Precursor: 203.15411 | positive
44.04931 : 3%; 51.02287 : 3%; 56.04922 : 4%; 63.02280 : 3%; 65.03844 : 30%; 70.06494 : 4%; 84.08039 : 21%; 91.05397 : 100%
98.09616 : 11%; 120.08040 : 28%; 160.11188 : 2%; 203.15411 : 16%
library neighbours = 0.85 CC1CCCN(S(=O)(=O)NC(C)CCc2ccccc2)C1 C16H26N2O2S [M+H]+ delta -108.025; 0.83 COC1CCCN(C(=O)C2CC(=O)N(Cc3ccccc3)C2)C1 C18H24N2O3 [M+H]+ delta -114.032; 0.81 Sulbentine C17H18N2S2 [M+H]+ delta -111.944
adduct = [M+H]+
candidate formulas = C13H18N2 (-0.8 ppm)
formula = C13H18N2
precursor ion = C13H19N2+
fragments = 120.08040 C8H10N+; 91.05397 C7H7+; 65.03844 C5H5+
smiles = c1ccc(CN2CC3(CCCN3)C2)cc1
instrument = Orbitrap ID-X, MSn scans merged into one pseudo-MS2
collision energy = stepped or merged NCE 20/30/40/60
